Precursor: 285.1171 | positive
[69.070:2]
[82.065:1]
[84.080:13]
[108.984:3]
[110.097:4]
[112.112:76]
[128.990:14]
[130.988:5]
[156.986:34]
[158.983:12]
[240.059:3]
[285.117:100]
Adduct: [M+H]+
Candidate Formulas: C14H18ClFN2O (+2.3 ppm), C11H24O4S2 (-6.3 ppm), C9H21ClN4O2S (+8.6 ppm), C10H22FN2O2PS (-8.9 ppm), C11H22ClFN2OS (-9.6 ppm); 30 CHNOPSFCl formulas within 10 ppm
Formula: C14H18ClFN2O
Fragments: 156.986 C7H3ClFO+, 128.990 C6H3ClF+, 112.112 C7H14N+
Groups: amide; tertiary amine; benzene ring; piperidine; aryl fluoride; aryl chloride
Smiles: CCN1CCC(NC(=O)c2ccc(F)cc2Cl)CC1
Instrument: Bruker timsTOF Pro 2
Collision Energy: 20/40/60 eV combined
Ccs: 161.8
